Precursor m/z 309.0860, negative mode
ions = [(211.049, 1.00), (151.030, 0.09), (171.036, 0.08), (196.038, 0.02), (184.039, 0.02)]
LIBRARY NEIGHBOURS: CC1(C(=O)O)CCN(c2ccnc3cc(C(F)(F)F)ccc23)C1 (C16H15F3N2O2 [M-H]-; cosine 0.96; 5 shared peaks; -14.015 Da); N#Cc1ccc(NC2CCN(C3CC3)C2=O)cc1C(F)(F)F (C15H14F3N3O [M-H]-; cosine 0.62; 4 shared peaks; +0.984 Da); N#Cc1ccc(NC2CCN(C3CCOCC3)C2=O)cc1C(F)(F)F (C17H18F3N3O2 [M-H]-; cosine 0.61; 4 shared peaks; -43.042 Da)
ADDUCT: [M-H]-
FORMULA: C15H13F3N2O2
FRAGMENTS: 211.049 C10H6F3N2-; 171.036 C10H4FN2-
SMILES: c1c(C(F)(F)F)ccc2c(N3CCC(C(=O)O)C3)ccnc12
INSTRUMENT: Bruker timsTOF Pro 2
COLLISION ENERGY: 60 eV
CCS: 172.0
